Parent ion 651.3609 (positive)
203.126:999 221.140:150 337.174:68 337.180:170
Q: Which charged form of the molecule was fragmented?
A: [2M+Na]+
Q: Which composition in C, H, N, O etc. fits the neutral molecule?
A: C16H22N6O
Q: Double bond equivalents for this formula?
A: 9
Q: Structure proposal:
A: CCN1CCN(C(=O)Nc2cnccc2C)CC1c1ncc[nH]1
Q: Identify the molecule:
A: 4-ethyl-3-(1H-imidazol-2-yl)-N-(4-methylpyridin-3-yl)piperazine-1-carboxamide
Q: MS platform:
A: Bruker timsTOF Pro 2
Q: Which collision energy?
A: 60 eV
Q: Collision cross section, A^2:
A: 239.9
